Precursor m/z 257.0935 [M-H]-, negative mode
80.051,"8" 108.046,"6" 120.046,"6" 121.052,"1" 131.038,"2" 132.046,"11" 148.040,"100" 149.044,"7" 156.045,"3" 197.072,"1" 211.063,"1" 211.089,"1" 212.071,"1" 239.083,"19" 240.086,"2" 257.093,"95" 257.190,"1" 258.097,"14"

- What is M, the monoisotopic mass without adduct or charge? 258.1004
- So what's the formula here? C14H14N2O3
- Which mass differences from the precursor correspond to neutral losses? H2O (water) to 239.083
- Which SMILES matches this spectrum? O=c1cc(C(=O)Nc2cccc(C)c2O)ccn1C
- Which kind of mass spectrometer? Bruker timsTOF Pro 2
- Collision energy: stepped 20/40/60 eV
- Collision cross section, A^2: 160.9
